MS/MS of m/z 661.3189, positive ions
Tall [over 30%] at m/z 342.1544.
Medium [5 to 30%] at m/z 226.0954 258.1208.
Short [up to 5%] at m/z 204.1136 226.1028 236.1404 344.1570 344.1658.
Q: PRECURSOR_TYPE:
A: [2M+Na]+
Q: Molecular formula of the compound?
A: C15H21N5O3
Q: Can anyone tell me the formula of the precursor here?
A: C30H42N10NaO6+
Q: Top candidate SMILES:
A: O(C)C1CC(c2nc(C)no2)N(Cc2nc(O)cc(CC)n2)C1
Q: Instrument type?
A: Bruker timsTOF Pro 2
Q: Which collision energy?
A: stepped 20/40/60 eV
Q: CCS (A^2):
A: 257.3
